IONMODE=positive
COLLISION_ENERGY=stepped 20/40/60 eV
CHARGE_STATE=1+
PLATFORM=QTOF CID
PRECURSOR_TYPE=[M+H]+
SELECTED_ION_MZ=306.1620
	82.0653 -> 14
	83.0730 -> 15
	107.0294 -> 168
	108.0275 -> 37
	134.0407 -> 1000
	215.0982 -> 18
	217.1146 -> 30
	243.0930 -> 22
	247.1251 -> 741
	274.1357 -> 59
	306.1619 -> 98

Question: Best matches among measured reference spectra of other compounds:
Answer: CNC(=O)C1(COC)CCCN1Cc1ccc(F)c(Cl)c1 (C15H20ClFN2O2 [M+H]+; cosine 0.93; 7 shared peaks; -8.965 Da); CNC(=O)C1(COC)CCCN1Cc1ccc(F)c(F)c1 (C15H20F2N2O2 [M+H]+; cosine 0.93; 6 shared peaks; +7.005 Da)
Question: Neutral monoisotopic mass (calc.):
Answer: 305.1540
Question: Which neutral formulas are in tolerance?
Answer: C17H24NO2P (+0.8 ppm), C16H20FN3O2 (+2.5 ppm), C11H20F5N3O (+6.8 ppm), C9H17F2N9O (+7.6 ppm); 20 CHNOPSFCl formulas within 10 ppm
Question: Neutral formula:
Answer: C16H20FN3O2
Question: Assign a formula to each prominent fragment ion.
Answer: 274.1357 C15H17FN3O+, 247.1251 C14H16FN2O+, 134.0407 C8H5FN+, 107.0294 C7H4F+
Question: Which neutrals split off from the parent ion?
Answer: CH4O (methanol) to 274.1357
Question: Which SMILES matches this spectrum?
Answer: CNC(=O)C1(COC)CCCN1Cc1ccc(F)c(C#N)c1
